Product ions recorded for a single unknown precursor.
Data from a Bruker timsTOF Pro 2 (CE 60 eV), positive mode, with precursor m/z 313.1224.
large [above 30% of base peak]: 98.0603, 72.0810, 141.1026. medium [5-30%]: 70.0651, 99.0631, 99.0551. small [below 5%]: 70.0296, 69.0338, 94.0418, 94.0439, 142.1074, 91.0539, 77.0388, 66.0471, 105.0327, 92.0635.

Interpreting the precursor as [M+H]+ gives M = 313.1224 - 1.0073, i.e. 312.1151 Da.
Elemental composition C14H20N2O4S (+2.4 ppm, RDBE 6), picked from 49 formulas within 10 ppm.
Annotated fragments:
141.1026 C7H13N2O+, loss of C7H8O3S
99.0551 C4H7N2O+, loss of C10H14O3S
98.0603 C5H8NO+, loss of C9H13NO3S
94.0418 C6H6O+, loss of C8H15N2O3S
72.0810 C4H10N+, loss of C10H11NO4S
70.0651 C4H8N+, loss of C10H13NO4S; pyrrolinium (proline/pyrrolidine immonium)
70.0296 C3H4NO+, loss of C11H17NO3S
69.0338 C4H5O+, loss of C10H16N2O3S
Cleaved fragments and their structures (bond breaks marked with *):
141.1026 *CCNC(=O)N1CCCC1
98.0603 *C(=O)N1CCCC1
94.0418 *Oc1ccc(*)cc1
72.0810 *N1CCCC1
Result: N-[2-(4-methanesulfonylphenoxy)ethyl]pyrrolidine-1-carboxamide | C14H20N2O4S | CS(=O)(=O)c1ccc(OCCNC(=O)N2CCCC2)cc1
